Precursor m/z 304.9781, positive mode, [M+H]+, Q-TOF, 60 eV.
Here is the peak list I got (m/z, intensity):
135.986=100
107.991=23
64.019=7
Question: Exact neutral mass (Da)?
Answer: 303.9700
Question: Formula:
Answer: C9H3F3N4OS2
Question: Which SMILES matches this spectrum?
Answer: N#Cc1ccsc1C(=O)Nc1nnc(C(F)(F)F)s1
